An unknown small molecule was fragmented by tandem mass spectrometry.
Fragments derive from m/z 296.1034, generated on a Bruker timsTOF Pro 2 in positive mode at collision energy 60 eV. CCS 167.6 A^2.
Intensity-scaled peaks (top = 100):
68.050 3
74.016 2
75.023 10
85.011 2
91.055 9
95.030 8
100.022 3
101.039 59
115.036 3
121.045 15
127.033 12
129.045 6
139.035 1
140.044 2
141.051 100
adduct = [M+H]+
formula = C14H15F2N3S
smiles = Cc1cc(F)c(CNCc2nnc(C3CC3)s2)c(F)c1
